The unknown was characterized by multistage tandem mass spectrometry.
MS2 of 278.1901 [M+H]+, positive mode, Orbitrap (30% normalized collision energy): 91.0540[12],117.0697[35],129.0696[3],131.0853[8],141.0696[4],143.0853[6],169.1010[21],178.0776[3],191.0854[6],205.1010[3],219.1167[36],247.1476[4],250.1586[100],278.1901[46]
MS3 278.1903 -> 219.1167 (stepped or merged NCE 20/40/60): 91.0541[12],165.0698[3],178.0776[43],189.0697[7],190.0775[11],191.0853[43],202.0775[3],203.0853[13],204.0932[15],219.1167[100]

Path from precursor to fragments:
C20H24N+ -(C3H9N)-> C17H15+
Q: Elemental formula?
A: C20H23N
Q: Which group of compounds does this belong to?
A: Benzenoids / Anthracenes
Q: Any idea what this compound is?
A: maprotiline
Q: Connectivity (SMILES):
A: c1ccc2c(c1)C1CCC2(CCCNC)c2ccccc21
